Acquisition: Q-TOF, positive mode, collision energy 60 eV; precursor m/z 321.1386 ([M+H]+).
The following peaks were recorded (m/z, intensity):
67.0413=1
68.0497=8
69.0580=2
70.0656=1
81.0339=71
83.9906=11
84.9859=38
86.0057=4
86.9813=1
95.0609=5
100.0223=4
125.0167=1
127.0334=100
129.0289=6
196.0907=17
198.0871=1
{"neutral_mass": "320.1307", "precursor_ion": "C15H21N4O2S+", "fragments": "127.0334 C5H7N2S+, 84.9859 C2HN2S+, 81.0339 C5H5O+", "formula": "C15H20N4O2S", "rdbe": "8", "groups": "amide; pyrrolidine; furan", "smiles": "CCCc1nnc(N2CCCC2C(=O)NCc2ccco2)s1"}
